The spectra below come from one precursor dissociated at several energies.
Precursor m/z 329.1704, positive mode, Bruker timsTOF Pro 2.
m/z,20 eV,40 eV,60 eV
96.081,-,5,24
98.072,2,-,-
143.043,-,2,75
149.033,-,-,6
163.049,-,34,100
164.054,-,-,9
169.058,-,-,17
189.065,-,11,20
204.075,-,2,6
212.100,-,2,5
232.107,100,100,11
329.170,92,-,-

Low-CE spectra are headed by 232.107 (C10H13F3N3+); high-CE spectra are headed by 163.049 (C6H6F3N2+).
Adduct: [M+H]+
Fragments: 232.107 C10H13F3N3+; 189.065 C8H8F3N2+; 169.058 C8H7F2N2+; 163.049 C6H6F3N2+; 143.043 C6H5F2N2+; 96.081 C6H10N+
Formula: C14H19F3N6
Name: 1-[(1-ethyl-1H-1,2,4-triazol-5-yl)methyl]-3-[5-(trifluoromethyl)-1H-imidazol-2-yl]piperidine
Smiles: CCn1ncnc1CN1CCCC(c2ncc(C(F)(F)F)[nH]2)C1
